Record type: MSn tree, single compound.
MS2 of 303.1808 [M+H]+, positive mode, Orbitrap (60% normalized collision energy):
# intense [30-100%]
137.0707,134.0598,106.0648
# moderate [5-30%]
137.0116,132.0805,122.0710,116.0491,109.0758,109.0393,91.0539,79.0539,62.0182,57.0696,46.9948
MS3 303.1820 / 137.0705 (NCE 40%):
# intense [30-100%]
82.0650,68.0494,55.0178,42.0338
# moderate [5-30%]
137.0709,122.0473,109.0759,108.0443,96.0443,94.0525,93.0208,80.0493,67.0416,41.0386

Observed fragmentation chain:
C16H23N4O2+, minus C9H14N2O gives C7H9N2O+
- Give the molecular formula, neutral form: C16H22N4O2
- Canonical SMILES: CNc1ccccc1C(=O)N1CCC(N2CCNC2=O)CC1
- Name: 1-{1-[2-(methylamino)benzoyl]piperidin-4-yl}imidazolidin-2-one
